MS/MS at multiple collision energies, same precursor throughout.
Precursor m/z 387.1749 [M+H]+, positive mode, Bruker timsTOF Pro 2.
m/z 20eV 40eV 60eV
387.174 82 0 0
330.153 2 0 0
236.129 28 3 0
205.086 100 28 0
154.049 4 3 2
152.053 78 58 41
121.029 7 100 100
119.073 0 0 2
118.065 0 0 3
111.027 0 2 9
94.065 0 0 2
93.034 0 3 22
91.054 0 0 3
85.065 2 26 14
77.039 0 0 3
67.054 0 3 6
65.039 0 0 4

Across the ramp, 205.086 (C12H13O3+) is the base peak at the low end and 121.029 (C7H5O2+) at the high end.
Give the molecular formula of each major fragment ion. 236.129 C13H18NO3+, 205.086 C12H13O3+, 152.053 C8H10NS+, 121.029 C7H5O2+, 93.034 C6H5O+, 85.065 C5H9O+. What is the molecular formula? C21H26N2O3S. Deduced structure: CN(Cc1nc2c(s1)CCCC2)C(=O)c1ccc(OCC2CCCO2)cc1.
